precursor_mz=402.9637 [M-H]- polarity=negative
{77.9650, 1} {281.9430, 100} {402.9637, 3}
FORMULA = C13H14BrClN4O2S
PRECURSOR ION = C13H13BrClN4O2S-
SMILES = CCCNS(=O)(=O)Nc1ncnc(Cl)c1-c1ccc(Br)cc1
INSTRUMENT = Orbitrap ID-X
COLLISION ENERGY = NCE 30%
